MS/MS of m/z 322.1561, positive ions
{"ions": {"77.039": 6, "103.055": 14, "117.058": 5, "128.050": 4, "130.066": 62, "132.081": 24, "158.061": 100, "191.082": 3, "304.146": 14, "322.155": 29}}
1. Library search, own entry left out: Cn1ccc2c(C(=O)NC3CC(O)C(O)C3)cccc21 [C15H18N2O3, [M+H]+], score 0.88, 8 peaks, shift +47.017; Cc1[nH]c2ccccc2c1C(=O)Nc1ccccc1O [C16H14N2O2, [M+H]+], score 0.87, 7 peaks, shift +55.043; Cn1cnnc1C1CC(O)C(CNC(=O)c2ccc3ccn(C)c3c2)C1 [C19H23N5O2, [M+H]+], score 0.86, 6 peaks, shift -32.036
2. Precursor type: [M+H]+
3. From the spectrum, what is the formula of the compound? C19H19N3O2
4. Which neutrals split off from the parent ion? H2O (water) to 304.146
5. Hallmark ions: 77.039 = phenyl
6. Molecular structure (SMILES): CCC(=O)Nc1cccc(NC(=O)c2cccc3c2ccn3C)c1
7. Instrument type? Bruker timsTOF Pro 2
8. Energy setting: 20/40/60 eV combined
9. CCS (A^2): 181.1
